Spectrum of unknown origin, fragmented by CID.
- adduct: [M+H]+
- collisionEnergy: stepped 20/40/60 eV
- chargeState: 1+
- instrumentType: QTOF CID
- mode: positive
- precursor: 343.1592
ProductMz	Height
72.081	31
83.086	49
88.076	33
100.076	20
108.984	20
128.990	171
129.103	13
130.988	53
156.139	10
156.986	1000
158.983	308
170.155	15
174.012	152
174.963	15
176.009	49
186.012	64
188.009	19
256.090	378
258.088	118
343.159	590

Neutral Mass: 342.1510
Precursor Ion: C17H25ClFN2O2+
Formula: C17H24ClFN2O2
Rdbe: 6
Groups: amide, tertiary amine, benzene ring, morpholine, aryl fluoride, aryl chloride
Smiles: O=C(NCC(CC(C)C)N1CCOCC1)c1cc(Cl)ccc1F
